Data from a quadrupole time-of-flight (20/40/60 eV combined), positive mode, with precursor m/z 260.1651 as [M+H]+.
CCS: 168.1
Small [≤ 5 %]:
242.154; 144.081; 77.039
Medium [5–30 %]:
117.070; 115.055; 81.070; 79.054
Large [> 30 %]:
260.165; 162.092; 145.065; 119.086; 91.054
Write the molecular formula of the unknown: C16H21NO2. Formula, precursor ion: C16H22NO2+. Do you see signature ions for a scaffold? 91.054 = benzyl/tropylium, 77.039 = phenyl. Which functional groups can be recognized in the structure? amide, alcohol, benzene ring. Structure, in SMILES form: O=C(NC1CCC(O)CC1)c1ccc2c(c1)CCC2.
